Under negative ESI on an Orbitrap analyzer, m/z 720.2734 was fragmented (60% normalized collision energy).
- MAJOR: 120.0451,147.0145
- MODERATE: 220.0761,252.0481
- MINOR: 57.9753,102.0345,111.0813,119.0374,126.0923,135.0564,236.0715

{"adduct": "[M-H]-", "formula": "C41H43N3O7S", "fragments": "252.0481 C15H10NOS-; 236.0715 C15H10NO2-; 147.0145 C8H5NS-; 120.0451 C7H6NO-; 102.0345 C7H4N-", "class": "Organoheterocyclic compounds > Azoles > Oxazoles", "smiles": "O=C(CCCCCCC(=O)Nc1ccc(C2OC(CSc3nc(-c4ccccc4)c(-c4ccccc4)o3)CC(c3ccc(CO)cc3)O2)cc1)NO", "name": "Tubacin"}
